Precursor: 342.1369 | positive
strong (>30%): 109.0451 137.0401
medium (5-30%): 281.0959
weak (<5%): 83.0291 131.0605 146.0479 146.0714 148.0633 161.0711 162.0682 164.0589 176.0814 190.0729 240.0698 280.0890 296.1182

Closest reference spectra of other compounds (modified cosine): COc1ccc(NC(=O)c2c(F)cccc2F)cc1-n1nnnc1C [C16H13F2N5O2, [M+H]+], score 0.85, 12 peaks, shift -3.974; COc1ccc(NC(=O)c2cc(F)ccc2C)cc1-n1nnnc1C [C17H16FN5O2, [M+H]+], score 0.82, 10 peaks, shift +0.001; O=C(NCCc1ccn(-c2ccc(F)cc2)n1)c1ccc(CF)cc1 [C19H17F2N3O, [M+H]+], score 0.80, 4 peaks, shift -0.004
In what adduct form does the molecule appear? [M+H]+
Monoisotopic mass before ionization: 341.1288
Formulas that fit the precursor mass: C11H24ClN5O3S (+2.3 ppm), C17H16FN5O2 (+2.4 ppm), C10H24N5O4PS (+2.8 ppm), C16H21ClFN3O2 (-3.0 ppm), C11H18F3N5O4 (-4.3 ppm); 54 CHNOPSFCl formulas within 10 ppm
Proposed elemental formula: C17H16FN5O2
Which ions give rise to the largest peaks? 137.0401 C8H6FO+, 109.0451 C7H6F+
Key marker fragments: 109.0451 = fluorobenzyl
Structure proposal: COc1ccc(NC(=O)c2ccc(C)c(F)c2)cc1-n1nnnc1C
Which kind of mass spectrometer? Bruker timsTOF Pro 2
CE: 40 eV
CCS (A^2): 189.4
